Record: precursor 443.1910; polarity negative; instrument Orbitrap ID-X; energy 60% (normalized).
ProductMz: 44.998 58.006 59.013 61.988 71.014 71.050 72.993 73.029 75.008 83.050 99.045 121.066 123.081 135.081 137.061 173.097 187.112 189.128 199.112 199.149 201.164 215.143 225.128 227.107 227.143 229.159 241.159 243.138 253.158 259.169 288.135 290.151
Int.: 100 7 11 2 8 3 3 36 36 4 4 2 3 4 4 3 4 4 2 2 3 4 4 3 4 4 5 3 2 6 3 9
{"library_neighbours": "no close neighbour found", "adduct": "[M+HCOO]-", "neutral_mass": "398.1941", "formula": "C20H30O8", "class": "Terpene lactones", "groups": "lactone, alcohol", "smiles": "CC1=C2CC3OC(=O)C(O)C4(O)C(C)C(O)C(O)C(C2(C)C(O)C(O)C1)C34C"}
